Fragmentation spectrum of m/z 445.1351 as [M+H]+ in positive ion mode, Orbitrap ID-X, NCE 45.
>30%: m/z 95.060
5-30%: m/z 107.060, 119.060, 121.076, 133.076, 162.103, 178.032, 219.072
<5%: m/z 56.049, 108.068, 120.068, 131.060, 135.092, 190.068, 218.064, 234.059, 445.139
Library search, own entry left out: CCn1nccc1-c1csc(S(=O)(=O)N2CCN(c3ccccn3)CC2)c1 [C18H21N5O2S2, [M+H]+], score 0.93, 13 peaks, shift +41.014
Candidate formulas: C16H25FO13 (-0.2 ppm), C20H19F2N6O2P (+0.7 ppm), C21H24N4O3S2 (-2.6 ppm); 146 CHNOPSFCl formulas within 5 ppm
Molecular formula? C21H24N4O3S2
Looking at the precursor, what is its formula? C21H25N4O3S2+
Fragment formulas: 162.103 C9H12N3+; 107.060 C6H7N2+; 95.060 C5H7N2+
Structure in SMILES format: O=S(=O)(c1ccc(-c2cnc(C3CCCC3)o2)s1)N1CCN(c2ccccn2)CC1
Which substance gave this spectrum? 1-{[5-(2-CYCLOPENTYL-1,3-OXAZOL-5-YL)THIOPHEN-2-YL]SULFONYL}-4-(PYRIDIN-2-YL)PIPERAZINE
